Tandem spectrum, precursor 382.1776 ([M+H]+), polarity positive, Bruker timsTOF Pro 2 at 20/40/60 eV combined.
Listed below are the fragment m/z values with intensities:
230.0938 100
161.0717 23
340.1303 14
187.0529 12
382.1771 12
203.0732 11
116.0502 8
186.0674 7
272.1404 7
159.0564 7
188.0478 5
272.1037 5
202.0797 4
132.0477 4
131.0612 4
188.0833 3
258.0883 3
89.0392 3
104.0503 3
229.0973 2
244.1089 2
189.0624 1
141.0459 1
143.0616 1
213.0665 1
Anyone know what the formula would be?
C21H23N3O4
What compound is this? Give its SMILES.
CC(C)c1noc2nc(C3CC3)cc(C(=O)N3CCOCC3c3ccco3)c12
What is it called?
4-[6-cyclopropyl-3-(propan-2-yl)-[1,2]oxazolo[5,4-b]pyridine-4-carbonyl]-3-(furan-2-yl)morpholine
